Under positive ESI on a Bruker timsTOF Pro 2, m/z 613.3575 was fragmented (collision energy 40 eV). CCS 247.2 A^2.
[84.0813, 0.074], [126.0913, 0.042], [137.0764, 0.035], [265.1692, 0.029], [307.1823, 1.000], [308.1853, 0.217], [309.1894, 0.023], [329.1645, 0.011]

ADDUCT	[2M+H]+
NEUTRAL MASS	306.1744
FORMULA	C17H23FN2O2
SMILES	CC(=O)N1CCC(C)(C(=O)NCCc2ccc(F)cc2C)C1
NAME	1-acetyl-N-[2-(4-fluoro-2-methylphenyl)ethyl]-3-methylpyrrolidine-3-carboxamide
